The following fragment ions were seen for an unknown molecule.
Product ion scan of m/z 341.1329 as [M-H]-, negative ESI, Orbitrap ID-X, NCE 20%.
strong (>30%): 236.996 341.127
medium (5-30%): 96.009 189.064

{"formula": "C19H22N2O2S", "smiles": "CSc1cccc(NC(=O)CN2CCc3ccc(O)cc3CC2)c1"}
